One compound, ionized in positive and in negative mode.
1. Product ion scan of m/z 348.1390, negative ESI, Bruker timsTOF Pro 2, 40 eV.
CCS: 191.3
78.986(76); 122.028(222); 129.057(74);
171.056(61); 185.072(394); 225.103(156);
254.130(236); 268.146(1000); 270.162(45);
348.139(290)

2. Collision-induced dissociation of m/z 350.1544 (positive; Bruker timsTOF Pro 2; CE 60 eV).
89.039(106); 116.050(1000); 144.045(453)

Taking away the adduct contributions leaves 349.1463 from 348.1390 as [M-H]-, 349.1471 from 350.1544 as [M+H]+.
Which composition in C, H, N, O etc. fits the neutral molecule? C17H23N3O3S
Label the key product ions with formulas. from the [M+H]+ precursor, 144.045 C9H6NO+, 116.050 C8H6N+
Canonical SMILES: CCN(C1CCN(C(=O)c2ccc3cc[nH]c3c2)CC1)S(C)(=O)=O
